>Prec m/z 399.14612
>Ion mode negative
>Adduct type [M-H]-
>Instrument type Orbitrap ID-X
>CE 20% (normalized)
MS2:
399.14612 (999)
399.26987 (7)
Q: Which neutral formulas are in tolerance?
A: C23H20N4O3 (-0.4 ppm), C17H34Cl2N2S2 (-1.6 ppm), C18H29ClN4S2 (+2.9 ppm); 68 CHNOPSFCl formulas within 5 ppm
Q: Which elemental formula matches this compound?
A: C23H20N4O3
